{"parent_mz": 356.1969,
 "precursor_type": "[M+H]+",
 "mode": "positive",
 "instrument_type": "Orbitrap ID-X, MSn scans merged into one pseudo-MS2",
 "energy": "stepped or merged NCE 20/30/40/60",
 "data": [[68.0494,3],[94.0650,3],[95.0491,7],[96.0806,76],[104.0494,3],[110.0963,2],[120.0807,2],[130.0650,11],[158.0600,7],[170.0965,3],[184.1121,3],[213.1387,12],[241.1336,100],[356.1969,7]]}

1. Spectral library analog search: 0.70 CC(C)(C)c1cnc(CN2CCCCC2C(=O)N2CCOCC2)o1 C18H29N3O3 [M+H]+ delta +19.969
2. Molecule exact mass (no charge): 355.1896
3. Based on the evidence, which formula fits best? C20H25N3O3
4. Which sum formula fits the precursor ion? C20H26N3O3+
5. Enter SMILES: O=C(C1CCCCN1Cc1cc(-c2ccccc2)no1)N1CCOCC1
